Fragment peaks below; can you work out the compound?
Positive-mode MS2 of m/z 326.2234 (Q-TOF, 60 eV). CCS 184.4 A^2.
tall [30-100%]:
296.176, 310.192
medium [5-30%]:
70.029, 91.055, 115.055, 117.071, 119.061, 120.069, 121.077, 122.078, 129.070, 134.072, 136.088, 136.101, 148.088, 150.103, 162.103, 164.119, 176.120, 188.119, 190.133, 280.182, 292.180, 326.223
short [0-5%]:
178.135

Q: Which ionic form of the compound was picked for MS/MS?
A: [M+H]+
Q: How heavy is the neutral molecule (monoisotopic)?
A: 325.2154
Q: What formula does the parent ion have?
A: C20H28N3O+
Q: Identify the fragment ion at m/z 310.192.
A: C19H24N3O+
Q: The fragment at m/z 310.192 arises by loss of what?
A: CH4
Q: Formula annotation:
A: C20H27N3O
Q: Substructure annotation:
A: alcohol, aniline nitrogen, benzene ring, piperidine, pyrimidine
Q: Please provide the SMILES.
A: CC(C)(C)c1nccc(N2CCC(c3ccccc3)C(CO)C2)n1
